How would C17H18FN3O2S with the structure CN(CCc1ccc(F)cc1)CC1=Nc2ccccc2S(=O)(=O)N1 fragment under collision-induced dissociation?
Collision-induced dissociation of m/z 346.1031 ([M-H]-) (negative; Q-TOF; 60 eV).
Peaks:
tall [above 30% of base peak]: [194.016 [C8H6N2O2S-],130.054 [C8H6N2-]]
medium [5-30%]: [117.046 [C7H5N2-],222.033 [C9H8N3O2S-],165.996 [C7H4NO2S-]]
short [below 5%]: [122.007 [C6H4NS-],224.050 [C9H10N3O2S-],132.033]
Ion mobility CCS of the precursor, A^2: 179.4
